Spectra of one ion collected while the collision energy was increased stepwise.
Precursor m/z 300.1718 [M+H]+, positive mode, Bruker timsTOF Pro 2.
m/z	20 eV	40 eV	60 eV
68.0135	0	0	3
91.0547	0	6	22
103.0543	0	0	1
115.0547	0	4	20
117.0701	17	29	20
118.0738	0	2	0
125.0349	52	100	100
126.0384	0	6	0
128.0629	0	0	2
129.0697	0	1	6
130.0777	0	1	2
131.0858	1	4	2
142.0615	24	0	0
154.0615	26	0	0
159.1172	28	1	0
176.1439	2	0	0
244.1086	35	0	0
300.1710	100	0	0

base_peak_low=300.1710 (C17H22N3O2+); base_peak_high=125.0349 (C5H5N2O2+)
Interpreted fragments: 244.1086 C13H14N3O2+; 159.1172 C12H15+; 154.0615 C6H8N3O2+; 142.0615 C5H8N3O2+; 125.0349 C5H5N2O2+; 117.0701 C9H9+; 115.0547 C9H7+; 91.0547 C7H7+
Best-fit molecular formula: C17H21N3O2
Structure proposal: Cn1nc(C(=O)N2CC(c3ccccc3)CC2(C)C)cc1O
